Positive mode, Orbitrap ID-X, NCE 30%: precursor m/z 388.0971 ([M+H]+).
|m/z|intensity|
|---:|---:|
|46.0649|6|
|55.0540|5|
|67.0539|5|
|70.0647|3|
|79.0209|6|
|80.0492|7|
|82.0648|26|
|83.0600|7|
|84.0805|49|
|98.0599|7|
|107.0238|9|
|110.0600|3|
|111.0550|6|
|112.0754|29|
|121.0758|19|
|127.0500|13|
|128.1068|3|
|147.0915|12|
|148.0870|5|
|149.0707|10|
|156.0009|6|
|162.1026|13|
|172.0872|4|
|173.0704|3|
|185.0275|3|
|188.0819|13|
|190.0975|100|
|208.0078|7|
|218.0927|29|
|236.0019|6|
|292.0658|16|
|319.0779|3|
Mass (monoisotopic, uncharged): 387.0898. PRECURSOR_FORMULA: C18H16ClFN5O2+. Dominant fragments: 218.0927 C11H12N3O2+, 190.0975 C10H12N3O+, 188.0819 C10H10N3O+, 162.1026 C9H12N3+, 147.0915 C9H11N2+, 121.0758 C7H9N2+, 84.0805 C5H10N+, 82.0648 C5H8N+. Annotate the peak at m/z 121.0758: C7H9N2+. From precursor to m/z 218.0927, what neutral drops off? C7H4ClFN2. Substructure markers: 84.0805 = tetrahydropyridinium (piperidine type). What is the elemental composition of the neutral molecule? C18H15ClFN5O2. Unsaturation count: 13. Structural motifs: aniline nitrogen, nitrile, benzene ring, piperidine, aryl fluoride, aryl chloride. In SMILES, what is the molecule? n1oc(C2CCN(c3oc(C)nc3C#N)CC2)nc1-c1ccc(Cl)cc1F.
